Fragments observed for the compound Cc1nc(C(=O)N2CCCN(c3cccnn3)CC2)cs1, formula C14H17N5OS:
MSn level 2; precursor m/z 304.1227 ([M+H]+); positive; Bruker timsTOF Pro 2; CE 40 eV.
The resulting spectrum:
98.006/5 "C4H4NS+"
108.056/11 "C5H6N3+"
122.072/3 "C6H8N3+"
125.017/4 "C5H5N2S+"
126.001/100 "C5H4NOS+"
134.071/3 "C7H8N3+"
136.088/25 "C7H10N3+"
155.028/16 "C6H7N2OS+"
162.103/2 "C9H12N3+"
169.043/3 "C7H9N2OS+"
183.059/9 "C8H11N2OS+"
304.122/3 "C14H18N5OS+"
